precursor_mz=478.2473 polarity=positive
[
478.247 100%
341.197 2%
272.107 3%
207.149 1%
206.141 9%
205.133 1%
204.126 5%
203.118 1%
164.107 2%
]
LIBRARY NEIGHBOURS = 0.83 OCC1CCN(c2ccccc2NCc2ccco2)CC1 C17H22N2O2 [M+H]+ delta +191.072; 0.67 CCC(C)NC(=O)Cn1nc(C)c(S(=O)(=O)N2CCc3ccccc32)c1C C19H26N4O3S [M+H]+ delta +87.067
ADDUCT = [M+H]+
FORMULA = C23H35N5O4S
FRAGMENTS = 272.107 C11H18N3O3S+
GROUPS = amide; aniline nitrogen; sulfonamide; benzene ring; piperazine; pyrazole
SMILES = CCCCNC(=O)c1cn(CCC)nc1S(=O)(=O)N1CCN(c2ccccc2OCC)CC1
INSTRUMENT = Orbitrap ID-X
COLLISION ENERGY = NCE 20%
